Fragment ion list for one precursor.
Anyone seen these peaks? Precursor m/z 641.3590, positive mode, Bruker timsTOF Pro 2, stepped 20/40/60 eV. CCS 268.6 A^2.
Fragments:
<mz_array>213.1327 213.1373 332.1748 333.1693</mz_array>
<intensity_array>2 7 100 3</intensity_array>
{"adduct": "[2M+Na]+", "formula": "C19H23N3O", "smiles": "CN(c1ccccc1)C1CCN(C(=O)Nc2ccccc2)CC1"}
